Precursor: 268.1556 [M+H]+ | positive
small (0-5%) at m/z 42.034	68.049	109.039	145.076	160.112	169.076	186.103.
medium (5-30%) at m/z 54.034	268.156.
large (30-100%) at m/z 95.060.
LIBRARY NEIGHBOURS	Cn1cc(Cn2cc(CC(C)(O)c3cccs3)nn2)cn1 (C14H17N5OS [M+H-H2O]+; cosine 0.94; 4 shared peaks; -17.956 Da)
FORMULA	C15H17N5
FRAGMENTS	186.103 C11H12N3+, 95.060 C5H7N2+
GROUPS	aniline nitrogen, benzene ring, imidazole, pyrazole
SMILES	Cc1ccnn1-c1ccccc1NCc1nccn1C
INSTRUMENT	Orbitrap ID-X
COLLISION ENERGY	NCE 20/30/60 merged
